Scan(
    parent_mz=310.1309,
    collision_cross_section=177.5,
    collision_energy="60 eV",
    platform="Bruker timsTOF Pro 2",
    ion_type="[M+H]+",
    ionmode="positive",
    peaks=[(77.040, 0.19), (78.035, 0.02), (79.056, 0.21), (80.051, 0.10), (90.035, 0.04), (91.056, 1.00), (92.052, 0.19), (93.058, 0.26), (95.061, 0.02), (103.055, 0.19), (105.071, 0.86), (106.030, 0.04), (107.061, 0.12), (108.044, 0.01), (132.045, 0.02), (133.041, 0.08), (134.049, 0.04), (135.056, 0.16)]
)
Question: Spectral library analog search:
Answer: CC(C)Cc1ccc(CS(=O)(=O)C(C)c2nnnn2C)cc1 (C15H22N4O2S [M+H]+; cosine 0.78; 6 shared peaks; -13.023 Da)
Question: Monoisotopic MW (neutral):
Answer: 309.1226
Question: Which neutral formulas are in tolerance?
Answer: C15H20ClN3O2 (-2.5 ppm), C16H15N5O2 (+3.4 ppm), C14H25Cl2NO2 (-8.4 ppm); 32 CHNOPSFCl formulas within 10 ppm
Question: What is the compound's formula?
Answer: C16H15N5O2
Question: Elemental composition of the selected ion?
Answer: C16H16N5O2+
Question: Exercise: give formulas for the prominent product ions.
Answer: 105.071 C8H9+; 103.055 C8H7+; 93.058 C6H7N+; 91.056 C7H7+; 90.035 C6H4N+; 79.056 C6H7+; 77.040 C6H5+
Question: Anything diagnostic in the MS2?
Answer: 91.056 = benzyl/tropylium, 77.040 = phenyl
Question: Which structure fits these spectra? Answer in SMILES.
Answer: O=C(CCc1ccccc1)Nc1ccc(-n2nn[nH]c2=O)cc1
